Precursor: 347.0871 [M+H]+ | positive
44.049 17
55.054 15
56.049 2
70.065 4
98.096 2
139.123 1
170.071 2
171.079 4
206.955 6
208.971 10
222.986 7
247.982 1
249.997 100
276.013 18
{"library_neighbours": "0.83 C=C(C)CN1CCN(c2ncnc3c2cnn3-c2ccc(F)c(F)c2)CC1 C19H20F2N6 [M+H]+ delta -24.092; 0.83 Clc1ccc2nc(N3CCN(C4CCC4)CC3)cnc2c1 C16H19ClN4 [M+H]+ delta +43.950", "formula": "C16H19BrN4", "fragments": "276.013 C12H11BrN3+; 249.997 C10H9BrN3+; 208.971 C8H6BrN2+; 206.955 C8H4BrN2+; 171.079 C10H9N3+; 70.065 C4H8N+; 55.054 C4H7+; 44.049 C2H6N+", "smiles": "Brc1ccc2ncnc(N3CCN(C4CCC4)CC3)c2c1", "instrument": "Orbitrap ID-X", "collision_energy": "60% (normalized)"}
